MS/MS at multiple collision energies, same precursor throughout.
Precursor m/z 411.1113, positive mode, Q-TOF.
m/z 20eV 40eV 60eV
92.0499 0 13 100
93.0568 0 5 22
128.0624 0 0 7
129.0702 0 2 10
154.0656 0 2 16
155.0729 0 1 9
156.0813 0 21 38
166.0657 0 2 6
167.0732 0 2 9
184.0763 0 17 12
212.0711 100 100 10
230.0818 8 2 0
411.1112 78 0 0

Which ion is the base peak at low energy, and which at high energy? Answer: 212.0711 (C13H10NO2+) and 92.0499 (C6H6N+), respectively.
Adduct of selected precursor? [M+H]+
For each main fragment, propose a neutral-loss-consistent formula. 212.0711 C13H10NO2+, 184.0763 C12H10NO+, 156.0813 C11H10N+, 154.0656 C11H8N+, 92.0499 C6H6N+
Neutral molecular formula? C22H19ClN2O4
Give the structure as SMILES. O=C(NC(Cc1cccc(Cl)c1)C(=O)O)c1cccc(OCc2cccnc2)c1
